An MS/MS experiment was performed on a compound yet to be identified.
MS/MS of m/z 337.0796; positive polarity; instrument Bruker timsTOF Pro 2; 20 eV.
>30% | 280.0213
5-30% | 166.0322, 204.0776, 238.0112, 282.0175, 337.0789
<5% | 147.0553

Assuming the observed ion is [M+H]+, M is 337.0796 - 1.0073 = 336.0723 Da.
Of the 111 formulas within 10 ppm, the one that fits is C14H16N4O2S2 (+2.5 ppm, RDBE 9).
Breaking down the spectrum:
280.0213 C11H10N3O2S2+, loss of C3H7N
238.0112 C9H8N3OS2+, loss of C5H9NO
Spectrum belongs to N-cyclopropyl-2-({5-[(2-methoxyphenyl)amino]-1,3,4-thiadiazol-2-yl}sulfanyl)acetamide (C14H16N4O2S2); structure given as c1(SCC(=O)NC2CC2)nnc(Nc2ccccc2OC)s1.
